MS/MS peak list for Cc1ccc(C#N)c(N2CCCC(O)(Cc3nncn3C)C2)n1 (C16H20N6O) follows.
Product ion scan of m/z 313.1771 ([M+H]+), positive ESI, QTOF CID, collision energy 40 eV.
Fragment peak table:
98.072 = 4.9; 134.072 = 5.9; 146.072 = 24.2; 150.103 = 7.1; 160.088 = 3.0; 162.103 = 4.5; 171.093 = 3.5; 188.119 = 2.1; 195.093 = 2.6; 196.091 = 2.5; 197.096 = 14.1; 198.102 = 9.0; 212.119 = 100.0; 216.114 = 14.8
CCS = 169.4
